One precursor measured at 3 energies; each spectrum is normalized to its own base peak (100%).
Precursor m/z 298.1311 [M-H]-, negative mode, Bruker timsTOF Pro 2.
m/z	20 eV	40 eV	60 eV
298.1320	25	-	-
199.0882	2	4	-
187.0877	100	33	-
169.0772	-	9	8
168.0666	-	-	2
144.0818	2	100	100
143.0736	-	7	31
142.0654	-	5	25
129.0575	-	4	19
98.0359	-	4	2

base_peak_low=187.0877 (C11H11N2O-); base_peak_high=144.0818 (C10H10N-)
fragments: 187.0877 C11H11N2O-, 144.0818 C10H10N-, 143.0736 C10H9N-, 142.0654 C10H8N-, 129.0575 C9H7N-
formula: C15H17N5O2
smiles: Cc1ccc2[nH]c(C(=O)NCc3n[nH]c(=O)n3C)cc2c1C
name: 4,5-dimethyl-N-[(4-methyl-5-oxo-4,5-dihydro-1H-1,2,4-triazol-3-yl)methyl]-1H-indole-2-carboxamide
